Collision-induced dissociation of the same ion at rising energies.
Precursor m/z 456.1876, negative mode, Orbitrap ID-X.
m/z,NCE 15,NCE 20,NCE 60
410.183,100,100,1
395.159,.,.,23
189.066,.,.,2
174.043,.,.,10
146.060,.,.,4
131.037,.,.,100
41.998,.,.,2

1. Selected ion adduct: [M+HCOO]-
2. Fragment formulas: 410.183 C21H24N5O4-
3. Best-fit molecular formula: C21H25N5O4
4. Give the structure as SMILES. COc1ccc2cc(C(=O)NC3CCN(c4cn(C)c(=O)n(C)c4=O)CC3)[nH]c2c1
